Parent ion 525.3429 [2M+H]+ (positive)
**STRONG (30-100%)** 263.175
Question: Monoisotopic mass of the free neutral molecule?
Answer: 262.1681
Question: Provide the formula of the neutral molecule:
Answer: C15H22N2O2
Question: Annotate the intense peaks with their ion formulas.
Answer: 263.175 C15H23N2O2+
Question: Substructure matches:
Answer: amide, secondary amine, benzene ring, piperazine
Question: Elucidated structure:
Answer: CCc1ccccc1OC(C)C(=O)N1CCNCC1
Question: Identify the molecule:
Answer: 2-(2-ethylphenoxy)-1-(piperazin-1-yl)propan-1-one
Question: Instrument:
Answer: Bruker timsTOF Pro 2
Question: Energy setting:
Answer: 20 eV
Question: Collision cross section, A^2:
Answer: 229.3
